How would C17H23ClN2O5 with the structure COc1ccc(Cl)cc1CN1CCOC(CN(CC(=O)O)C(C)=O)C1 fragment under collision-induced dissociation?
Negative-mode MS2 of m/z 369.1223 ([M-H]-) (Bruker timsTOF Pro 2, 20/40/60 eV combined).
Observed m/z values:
72.046:4 C3H6NO-
140.004:11 C7H5ClO-
182.038:3 C9H9ClNO-
197.093:7 C9H13N2O3-
267.090:17 C13H16ClN2O2-
295.087:3 C14H16ClN2O3-
325.133:5 C16H22ClN2O3-
327.113:64 C15H20ClN2O4-
337.098:12 C16H18ClN2O4-
369.124:100 C17H22ClN2O5-
